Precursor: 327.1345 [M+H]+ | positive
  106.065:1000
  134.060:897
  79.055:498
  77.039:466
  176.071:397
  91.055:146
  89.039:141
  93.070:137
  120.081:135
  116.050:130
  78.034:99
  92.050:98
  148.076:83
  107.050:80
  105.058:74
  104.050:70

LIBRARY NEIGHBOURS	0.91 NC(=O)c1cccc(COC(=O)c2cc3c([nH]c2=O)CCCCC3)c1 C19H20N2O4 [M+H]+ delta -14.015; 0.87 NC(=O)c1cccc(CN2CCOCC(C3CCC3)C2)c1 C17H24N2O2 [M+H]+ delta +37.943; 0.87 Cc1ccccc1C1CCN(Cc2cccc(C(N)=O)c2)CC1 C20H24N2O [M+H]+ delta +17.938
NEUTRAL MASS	326.1267
CANDIDATE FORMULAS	C11H18N8O2S (-0.4 ppm), C9H20FN6O4P (+1.4 ppm), C18H18N2O4 (+1.7 ppm), C10H22N4O6S (+3.7 ppm), C13H24F2N2OS2 (-7.9 ppm); 54 CHNOPSFCl formulas within 10 ppm
FORMULA	C18H18N2O4
DIAGNOSTIC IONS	91.055 = benzyl/tropylium; 77.039 = phenyl
NAME	(3-carbamoylphenyl)methyl 2-oxo-1,2,5,6,7,8-hexahydroquinoline-3-carboxylate
SMILES	NC(=O)c1cccc(COC(=O)c2cc3c([nH]c2=O)CCCC3)c1
INSTRUMENT	Bruker timsTOF Pro 2
COLLISION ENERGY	60 eV
CCS	179.5
